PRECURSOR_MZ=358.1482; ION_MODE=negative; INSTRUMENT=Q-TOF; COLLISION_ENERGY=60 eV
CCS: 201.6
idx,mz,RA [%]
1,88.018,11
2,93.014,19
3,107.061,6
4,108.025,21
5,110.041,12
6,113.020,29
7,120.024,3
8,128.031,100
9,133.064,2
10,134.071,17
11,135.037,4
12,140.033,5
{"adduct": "[M-H]-", "neutral_mass": "359.1558", "formula": "C18H19F2N5O", "smiles": "O=C(Nc1cnc(C2CC2)nc1)N1CCN(c2cc(F)ccc2F)CC1"}
